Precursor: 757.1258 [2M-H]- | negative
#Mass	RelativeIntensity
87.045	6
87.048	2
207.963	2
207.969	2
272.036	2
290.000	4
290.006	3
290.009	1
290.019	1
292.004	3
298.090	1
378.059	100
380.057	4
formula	C15H19ClFNO5S
fragments	378.059 C15H18ClFNO5S-; 87.045 C4H7O2-
smiles	CC(C)(C(=O)O)C1(O)CCN(S(=O)(=O)c2cc(F)cc(Cl)c2)CC1
instrument	Bruker timsTOF Pro 2
collision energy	stepped 20/40/60 eV
ccs	257.9
